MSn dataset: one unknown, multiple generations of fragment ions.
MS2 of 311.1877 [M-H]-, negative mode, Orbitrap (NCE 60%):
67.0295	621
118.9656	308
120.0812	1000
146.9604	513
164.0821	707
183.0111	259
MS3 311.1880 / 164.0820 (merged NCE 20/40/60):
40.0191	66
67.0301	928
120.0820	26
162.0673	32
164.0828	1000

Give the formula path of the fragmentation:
C18H23N4O-, minus C10H13N gives C8H10N3O-
- Which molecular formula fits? C18H24N4O
- Deduced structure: Cc1ccc(C)c(N2CCN(c3nc(=O)c(C)c(C)[nH]3)CC2)c1
